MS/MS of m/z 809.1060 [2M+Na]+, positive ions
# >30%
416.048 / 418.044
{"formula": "C19H14ClF2NO4", "precursor_ion": "C38H28Cl2F4N2NaO8+", "rdbe": "12", "instrument": "Bruker timsTOF Pro 2", "collision_energy": "20 eV", "ccs": "264.6"}
